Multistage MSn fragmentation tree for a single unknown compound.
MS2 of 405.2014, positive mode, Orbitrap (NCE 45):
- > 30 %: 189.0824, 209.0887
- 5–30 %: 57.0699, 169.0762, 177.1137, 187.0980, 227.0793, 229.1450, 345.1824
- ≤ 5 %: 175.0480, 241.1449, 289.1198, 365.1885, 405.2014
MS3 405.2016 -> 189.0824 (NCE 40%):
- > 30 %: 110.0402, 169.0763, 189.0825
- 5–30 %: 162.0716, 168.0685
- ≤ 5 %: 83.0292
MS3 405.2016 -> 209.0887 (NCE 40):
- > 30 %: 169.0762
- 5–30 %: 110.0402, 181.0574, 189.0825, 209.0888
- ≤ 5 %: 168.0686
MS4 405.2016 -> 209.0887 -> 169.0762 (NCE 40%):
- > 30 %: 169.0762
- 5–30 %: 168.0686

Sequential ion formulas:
C20H24F3N6+ -(C9H14F2N4)-> C11H10FN2+
C20H24F3N6+ -(C9H13FN4)-> C11H11F2N2+ -(F2H2)-> C11H9N2+
Which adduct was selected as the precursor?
[M+H]+
Which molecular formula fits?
C20H23F3N6
Name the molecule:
2-(4-{6-tert-butyl-[1,2,4]triazolo[4,3-b]pyridazin-3-yl}piperidin-1-yl)-3-(trifluoromethyl)pyridine
Propose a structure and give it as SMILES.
N1(c2ncccc2C(F)(F)F)CCC(c2nnc3ccc(C(C)(C)C)nn23)CC1
